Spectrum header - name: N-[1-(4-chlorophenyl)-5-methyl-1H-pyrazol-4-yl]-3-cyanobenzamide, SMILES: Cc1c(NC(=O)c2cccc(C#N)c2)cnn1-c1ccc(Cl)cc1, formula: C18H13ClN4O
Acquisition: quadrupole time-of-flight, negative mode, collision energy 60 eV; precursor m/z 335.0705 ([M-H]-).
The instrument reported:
102.034,100(C7H4N-) 135.996,56 144.046,2 150.013,10 153.046,4(C10H5N2-) 157.042,3 164.999,4 169.039,4 177.021,12 177.025,3(C9H6ClN2-) 189.025,3(C10H6ClN2-) 191.004,17
CCS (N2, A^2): 184.0
